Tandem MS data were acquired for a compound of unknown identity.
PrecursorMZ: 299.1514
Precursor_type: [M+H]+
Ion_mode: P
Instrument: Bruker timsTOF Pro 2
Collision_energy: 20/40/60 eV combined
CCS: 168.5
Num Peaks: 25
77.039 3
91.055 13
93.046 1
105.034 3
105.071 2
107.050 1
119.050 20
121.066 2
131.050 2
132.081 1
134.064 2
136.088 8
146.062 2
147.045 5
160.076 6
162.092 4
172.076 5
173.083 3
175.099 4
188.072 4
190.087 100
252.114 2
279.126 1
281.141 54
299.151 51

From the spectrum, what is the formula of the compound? C16H18N4O2
Putative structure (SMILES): c1cccc2c1CN(CCNc1nccc(C)n1)C(=O)CO2
